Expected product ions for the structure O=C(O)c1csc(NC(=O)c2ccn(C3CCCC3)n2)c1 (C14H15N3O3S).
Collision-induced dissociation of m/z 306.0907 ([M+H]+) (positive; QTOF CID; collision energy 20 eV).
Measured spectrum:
high (>30%):
163.087
mid (5-30%):
95.025,126.002
low (<5%):
220.018,306.093
